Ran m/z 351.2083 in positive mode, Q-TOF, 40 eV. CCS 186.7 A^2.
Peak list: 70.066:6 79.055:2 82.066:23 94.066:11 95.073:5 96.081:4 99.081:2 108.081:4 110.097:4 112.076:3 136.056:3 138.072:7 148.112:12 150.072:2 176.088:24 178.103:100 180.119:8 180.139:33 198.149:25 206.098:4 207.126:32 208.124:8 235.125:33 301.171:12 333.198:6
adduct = [M+H]+
neutral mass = 350.2006
precursor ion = C19H28FN2O3+
fragments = 301.171 C18H22FN2O+; 235.125 C13H16FN2O+; 198.149 C11H20NO2+; 180.139 C11H18NO+; 178.103 C11H13FN+; 176.088 C11H11FN+; 148.112 C10H14N+; 82.066 C5H8N+
formula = C19H27FN2O3
rdbe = 7
groups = lactam; alcohol; methoxy; tertiary amine; benzene ring; piperidine; aryl fluoride
smiles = COCC1(O)CCN(C2CCCN(c3cc(C)ccc3F)C2=O)CC1
